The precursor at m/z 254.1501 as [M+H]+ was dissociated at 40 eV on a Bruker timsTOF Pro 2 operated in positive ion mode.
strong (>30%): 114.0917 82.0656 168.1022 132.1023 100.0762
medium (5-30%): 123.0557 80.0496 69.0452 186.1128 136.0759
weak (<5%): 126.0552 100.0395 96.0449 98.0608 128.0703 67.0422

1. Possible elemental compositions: C12H19N3O3 (+0.7 ppm), C10H21F2N3S (+1.6 ppm), C10H24NO4P (-5.8 ppm), C12H22ClF2N (+7.7 ppm), C10H16FN7 (-9.1 ppm); 8 CHNOPSFCl formulas within 10 ppm
2. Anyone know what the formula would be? C12H19N3O3
3. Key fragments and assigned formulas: 168.1022 C9H14NO2+; 114.0917 C6H12NO+; 82.0656 C5H8N+
4. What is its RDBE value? 5
5. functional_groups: amide, alcohol, methoxy, pyrrolidine, pyrazole
6. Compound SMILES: n1(CCC(=O)N2CC(OC)CC2CO)cccn1
